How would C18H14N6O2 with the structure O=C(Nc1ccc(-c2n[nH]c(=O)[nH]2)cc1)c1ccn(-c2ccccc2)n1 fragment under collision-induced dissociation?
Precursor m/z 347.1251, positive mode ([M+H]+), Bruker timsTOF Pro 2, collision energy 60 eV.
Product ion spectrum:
strong (>30%): 116.0497 171.0556 [C10H7N2O+] 203.0565 [C9H7N4O2+] 160.0506 [C8H6N3O+] 142.0527 [C9H6N2+] 145.0398 [C8H5N2O+] 90.0343 [C6H4N+] 144.0322
medium (5-30%): 89.0390 133.0402 118.0292 [C7H4NO+] 105.0451 132.0559 [C7H6N3+] 77.0391 [C6H5+] 158.0353 [C8H4N3O+] 118.0649 186.0302 [C9H4N3O2+] 91.0548 146.0385 120.0447 [C7H6NO+]
Ion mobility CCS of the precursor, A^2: 196.7
